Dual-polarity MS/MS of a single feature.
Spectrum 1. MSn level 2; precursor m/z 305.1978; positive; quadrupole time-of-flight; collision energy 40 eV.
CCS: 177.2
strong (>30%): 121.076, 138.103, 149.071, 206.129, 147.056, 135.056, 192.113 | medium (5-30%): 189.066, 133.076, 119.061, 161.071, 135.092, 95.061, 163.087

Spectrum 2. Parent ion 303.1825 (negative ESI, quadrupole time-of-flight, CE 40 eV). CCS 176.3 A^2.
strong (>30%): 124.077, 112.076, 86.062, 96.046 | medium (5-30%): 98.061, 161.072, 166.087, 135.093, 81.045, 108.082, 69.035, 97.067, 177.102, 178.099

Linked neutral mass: 304.1905 from 305.1978 as [M+H]+, 304.1898 from 303.1825 as [M-H]-
{"formula": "C16H24N4O2", "fragments": "from the [M+H]+ precursor, 206.129 C11H16N3O+, 149.071 C8H9N2O+, 147.056 C8H7N2O+, 138.103 C7H12N3+, 121.076 C7H9N2+", "smiles": "C=C(C)CNC(=O)C1CCC(=O)N(CC)C1c1cnn(C)c1"}
